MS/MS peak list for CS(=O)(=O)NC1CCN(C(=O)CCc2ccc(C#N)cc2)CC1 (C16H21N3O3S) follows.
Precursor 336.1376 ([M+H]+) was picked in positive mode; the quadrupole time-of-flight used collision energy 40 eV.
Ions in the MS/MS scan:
dominant, > 30 %: m/z 84.0816, 130.0656
intermediate, 5–30 %: m/z 103.0549, 179.0855
minor, ≤ 5 %: m/z 82.0658, 116.0497
CCS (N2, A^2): 180.5
